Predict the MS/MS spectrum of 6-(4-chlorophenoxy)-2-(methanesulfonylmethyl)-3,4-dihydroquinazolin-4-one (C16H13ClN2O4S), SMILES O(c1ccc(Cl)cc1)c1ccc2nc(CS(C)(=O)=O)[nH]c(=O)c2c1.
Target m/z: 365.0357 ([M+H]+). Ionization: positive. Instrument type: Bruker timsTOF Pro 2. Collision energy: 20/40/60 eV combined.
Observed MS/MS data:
147.056 78
175.051 156
218.037 108
242.035 48
285.044 110
286.051 999
365.037 573
